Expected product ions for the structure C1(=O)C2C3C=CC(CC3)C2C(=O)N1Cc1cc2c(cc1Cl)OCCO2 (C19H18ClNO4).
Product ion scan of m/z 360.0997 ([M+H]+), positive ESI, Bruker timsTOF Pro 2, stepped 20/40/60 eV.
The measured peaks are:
91.0548 4 C7H7+
111.0002 3 C6H4Cl+
155.0264 4 C8H8ClO+
157.0057 13 C7H6ClO2+
183.0216 100 C9H8ClO2+
190.0869 6 C11H12NO2+
360.1002 9 C19H19ClNO4+
CCS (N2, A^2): 176.6
